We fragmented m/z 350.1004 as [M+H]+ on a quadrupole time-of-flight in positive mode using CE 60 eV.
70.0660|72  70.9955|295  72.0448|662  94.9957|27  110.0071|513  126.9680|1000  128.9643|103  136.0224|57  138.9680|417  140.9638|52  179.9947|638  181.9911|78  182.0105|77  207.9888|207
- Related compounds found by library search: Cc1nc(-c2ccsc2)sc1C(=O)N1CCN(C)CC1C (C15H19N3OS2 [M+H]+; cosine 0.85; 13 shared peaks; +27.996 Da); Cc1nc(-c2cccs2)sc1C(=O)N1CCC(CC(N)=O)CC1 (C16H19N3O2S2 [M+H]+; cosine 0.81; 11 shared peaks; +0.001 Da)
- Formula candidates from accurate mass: C13H20NO8P (+1.3 ppm), C8H21ClFN7OS2 (+2.8 ppm), C16H19N3O2S2 (+3.6 ppm); 94 CHNOPSFCl formulas within 10 ppm
- Identify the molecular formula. C16H19N3O2S2
- Note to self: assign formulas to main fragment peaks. 207.9888 C9H6NOS2+, 182.0105 C8H8NS2+, 179.9947 C8H6NS2+, 110.0071 C5H4NS+, 72.0448 C3H6NO+, 70.0660 C4H8N+
- SMILES: Cc1nc(-c2cccs2)sc1C(=O)N1CCCC1C(=O)N(C)C
